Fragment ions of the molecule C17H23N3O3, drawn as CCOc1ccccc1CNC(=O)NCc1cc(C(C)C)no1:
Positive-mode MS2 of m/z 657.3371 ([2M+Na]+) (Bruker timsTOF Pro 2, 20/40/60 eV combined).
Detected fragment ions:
large: 340.1624 [C17H23N3NaO3+]
medium: 147.0890 [C7H12N2Na+], 163.0860 [C9H11N2O+]
